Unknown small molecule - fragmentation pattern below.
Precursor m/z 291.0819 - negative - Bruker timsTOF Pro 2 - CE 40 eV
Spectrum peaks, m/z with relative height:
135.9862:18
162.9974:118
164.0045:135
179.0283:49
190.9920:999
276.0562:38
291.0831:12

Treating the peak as [M-H]- leaves a neutral of 291.0819 + 1.0073 = 292.0892 Da.
Taking C14H16N2O3S from the 49 candidates at 10 ppm (+3.5 ppm error, RDBE 8).
What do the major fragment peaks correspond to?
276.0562 C13H12N2O3S-, loss of a methyl radical (CH3)
190.9920 C8H3N2O2S-, loss of C6H12O
179.0283 C8H7N2OS-, loss of C6H8O2
164.0045 C7H4N2OS-, loss of C7H11O2
162.9974 C7H3N2OS-, loss of C7H12O2
The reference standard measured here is N-(4-methoxy-1,3-benzothiazol-2-yl)oxane-2-carboxamide, C14H16N2O3S, c1(NC(=O)C2CCCCO2)nc2c(OC)cccc2s1.
